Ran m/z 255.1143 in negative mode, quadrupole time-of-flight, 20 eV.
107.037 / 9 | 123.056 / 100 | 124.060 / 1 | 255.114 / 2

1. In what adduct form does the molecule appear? [M-H]-
2. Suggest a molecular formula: C15H16N2O2
3. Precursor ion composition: C15H15N2O2-
4. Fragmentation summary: 123.056 C6H7N2O-; 107.037 C6H5NO-
5. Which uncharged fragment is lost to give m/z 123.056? C9H8O
6. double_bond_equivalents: 9
7. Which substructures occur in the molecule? amide, benzene ring, pyridine
8. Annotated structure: C(=O)(Cc1cccc(C)c1)NCc1ncccc1O
9. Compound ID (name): N-[(3-hydroxypyridin-2-yl)methyl]-2-(3-methylphenyl)acetamide
